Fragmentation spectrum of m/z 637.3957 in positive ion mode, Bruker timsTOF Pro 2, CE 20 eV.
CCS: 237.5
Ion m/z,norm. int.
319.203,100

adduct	[2M+H]+
neutral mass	318.1943
formula	C18H26N2O3
fragments	319.203 C18H27N2O3+
